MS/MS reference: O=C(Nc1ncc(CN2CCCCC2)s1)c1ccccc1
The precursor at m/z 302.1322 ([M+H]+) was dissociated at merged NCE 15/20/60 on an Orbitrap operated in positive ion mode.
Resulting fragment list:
above 30% of base peak: 105.0332 217.0432
5-30%: 86.0961 95.0488
